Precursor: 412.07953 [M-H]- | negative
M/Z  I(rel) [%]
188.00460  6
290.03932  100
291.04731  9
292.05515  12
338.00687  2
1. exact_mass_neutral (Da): 413.0868
2. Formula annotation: C20H19N3O3S2
3. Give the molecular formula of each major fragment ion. 292.05515 C16H10N3OS-, 290.03932 C16H8N3OS-
4. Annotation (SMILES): CC(C)(C)S(=O)(=O)c1cc2c(Nc3ccc4scnc4c3)ccnc2cc1O
5. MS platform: Orbitrap ID-X
6. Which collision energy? NCE 60
